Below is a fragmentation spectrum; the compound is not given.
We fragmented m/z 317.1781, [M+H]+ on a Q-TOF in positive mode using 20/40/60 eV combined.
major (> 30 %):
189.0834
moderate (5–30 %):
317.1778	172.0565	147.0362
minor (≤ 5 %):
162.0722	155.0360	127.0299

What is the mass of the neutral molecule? 316.1699
Note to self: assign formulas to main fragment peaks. 189.0834 C11H10FN2+, 172.0565 C11H7FN+, 147.0362 C8H4FN2+
Calculated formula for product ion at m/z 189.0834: C11H10FN2+
Based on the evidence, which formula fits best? C17H21FN4O
Write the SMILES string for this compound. c1ccc(N2CCCC2C(=O)N2CCN(C)CC2)c(C#N)c1F
